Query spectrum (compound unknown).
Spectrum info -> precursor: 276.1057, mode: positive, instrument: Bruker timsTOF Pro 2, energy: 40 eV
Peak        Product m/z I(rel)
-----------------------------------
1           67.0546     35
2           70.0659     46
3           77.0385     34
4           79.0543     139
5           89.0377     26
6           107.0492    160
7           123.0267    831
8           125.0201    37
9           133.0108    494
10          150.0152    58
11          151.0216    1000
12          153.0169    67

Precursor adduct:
[M+H-H2O]+
Which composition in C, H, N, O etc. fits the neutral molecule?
C15H19NO3S
Key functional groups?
carboxylic acid; amide; thiophene
Best-matching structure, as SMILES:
CC(CN(C(=O)C1CC1c1ccsc1)C1CC1)C(=O)O
